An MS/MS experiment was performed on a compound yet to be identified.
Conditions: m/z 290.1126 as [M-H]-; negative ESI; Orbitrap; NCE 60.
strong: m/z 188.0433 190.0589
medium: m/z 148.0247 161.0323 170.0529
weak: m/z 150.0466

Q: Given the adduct [M-H]-, what is the neutral mass? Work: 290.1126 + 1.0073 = 291.1199 Da.
Formula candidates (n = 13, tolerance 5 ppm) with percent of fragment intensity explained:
C12H16F3N3O2 +1.4 ppm, 95%
C10H13N9O2 +2.3 ppm, 92%
C15H18FN3S -2.3 ppm, 1%
C9H17F4N3O3 -2.5 ppm, 0%
C17H19ClFN +3.0 ppm, 0%
C10H13N9O2 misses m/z 170.0529; C12H16F3N3O2 gets it as C7H6F2N3-.
Selected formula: C12H16F3N3O2 (error +1.4 ppm, RDBE 5).
Fragments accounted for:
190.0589 C7H7F3N3-, loss of C5H8O2 (Boc group as isobutene + CO2)
188.0433 C7H5F3N3-, loss of C5H10O2
170.0529 C7H6F2N3-, loss of C5H9FO2
148.0247 C5H3F3N2-, loss of C7H12NO2
The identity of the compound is CC(C)(C)OC(=O)N1CCc2c(C(F)(F)F)n[nH]c2C1, formula C12H16F3N3O2.
